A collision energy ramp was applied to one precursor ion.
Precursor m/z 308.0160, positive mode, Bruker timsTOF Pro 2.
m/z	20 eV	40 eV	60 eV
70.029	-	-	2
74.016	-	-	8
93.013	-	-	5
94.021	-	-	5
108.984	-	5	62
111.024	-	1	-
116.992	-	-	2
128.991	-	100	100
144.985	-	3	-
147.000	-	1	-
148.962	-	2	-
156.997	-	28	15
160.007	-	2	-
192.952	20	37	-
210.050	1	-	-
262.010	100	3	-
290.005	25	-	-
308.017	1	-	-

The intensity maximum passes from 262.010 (C10H10ClFNO2S+) at low energy to 128.991 (C6H3ClF+) at high energy.
- Ionized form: [M+H]+
- What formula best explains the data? C11H11ClFNO4S
- Compound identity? 1-(3-chloro-2-fluorobenzenesulfonyl)pyrrolidine-3-carboxylic acid
- Translate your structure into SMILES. O=C(O)C1CCN(S(=O)(=O)c2cccc(Cl)c2F)C1
